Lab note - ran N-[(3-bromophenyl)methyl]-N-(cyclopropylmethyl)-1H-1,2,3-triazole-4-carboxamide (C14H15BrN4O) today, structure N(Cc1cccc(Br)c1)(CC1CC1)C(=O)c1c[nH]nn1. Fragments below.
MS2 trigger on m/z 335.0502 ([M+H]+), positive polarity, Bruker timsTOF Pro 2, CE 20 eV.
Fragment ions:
[168.9653 / 1000, 195.9761 / 38, 223.9710 / 69, 240.0388 / 49, 252.9972 / 34, 281.0037 / 112, 293.0032 / 34, 335.0506 / 367]
